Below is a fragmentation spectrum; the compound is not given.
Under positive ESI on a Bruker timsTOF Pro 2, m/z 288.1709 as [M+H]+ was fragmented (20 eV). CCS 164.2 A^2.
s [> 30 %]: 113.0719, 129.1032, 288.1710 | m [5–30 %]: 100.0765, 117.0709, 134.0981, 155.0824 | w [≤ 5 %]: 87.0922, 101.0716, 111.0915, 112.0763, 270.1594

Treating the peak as [M+H]+ leaves a neutral of 288.1709 - 1.0073 = 287.1636 Da.
We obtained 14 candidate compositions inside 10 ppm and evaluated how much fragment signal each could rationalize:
C16H21N3O2 +0.9 ppm, 98%
C13H22FN3O3 -3.1 ppm, 95%
C9H18FN9O +6.2 ppm, 95%
The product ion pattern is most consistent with C16H21N3O2 (mass error +0.9 ppm, RDBE 8).
Main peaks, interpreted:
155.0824 C7H11N2O2+, loss of C9H11N
134.0981 C9H12N+, loss of C7H10N2O2
129.1032 C6H13N2O+, loss of C10H9NO
117.0709 C9H9+, loss of C7H13N3O2
113.0719 C5H9N2O+, loss of C11H13NO
100.0765 C5H10NO+, loss of C11H12N2O
87.0922 C4H11N2+, loss of C12H11NO2
Structure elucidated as CN1CCN(C(=O)NC2CC2c2ccccc2)CCC1=O; its formula is C16H21N3O2.
